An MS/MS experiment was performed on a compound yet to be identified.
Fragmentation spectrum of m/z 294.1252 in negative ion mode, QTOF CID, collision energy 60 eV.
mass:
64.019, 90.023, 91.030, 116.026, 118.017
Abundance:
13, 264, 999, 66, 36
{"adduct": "[M-H]-", "neutral_mass": "295.1321", "precursor_ion": "C17H16N3O2-", "fragments": "118.017 C6H2N2O-, 116.026 C6H2N3-, 91.030 C5H3N2-, 90.023 C5H2N2-", "formula": "C17H17N3O2", "rdbe": "11", "groups": "amide; nitrile; benzene ring", "smiles": "N#Cc1cc(C(=O)NCC2CCOC2c2ccccc2)c[nH]1"}
